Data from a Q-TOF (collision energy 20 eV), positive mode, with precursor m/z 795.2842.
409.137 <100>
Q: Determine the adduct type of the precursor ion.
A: [2M+Na]+
Q: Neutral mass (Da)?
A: 386.1478
Q: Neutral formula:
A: C20H22N2O6
Q: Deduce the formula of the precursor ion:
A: C40H44N4NaO12+
Q: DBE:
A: 11
